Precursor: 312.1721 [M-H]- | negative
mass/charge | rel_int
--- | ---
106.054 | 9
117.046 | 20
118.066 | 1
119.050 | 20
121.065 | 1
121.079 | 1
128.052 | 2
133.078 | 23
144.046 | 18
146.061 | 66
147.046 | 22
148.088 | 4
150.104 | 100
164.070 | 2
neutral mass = 313.1790
candidate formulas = C18H23N3O2 (+1.1 ppm), C8H21F2N9O2 (+2.4 ppm), C16H22F3N3 (+8.9 ppm); 26 CHNOPSFCl formulas within 10 ppm
formula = C18H23N3O2
precursor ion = C18H22N3O2-
fragments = 150.104 C8H12N3-, 146.061 C9H8NO-, 133.078 C8H9N2-
smiles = c1(CCC(=O)N2CCCCC2c2ncc[nH]2)ccccc1OC
instrument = Bruker timsTOF Pro 2
collision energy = 40 eV
ccs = 176.3
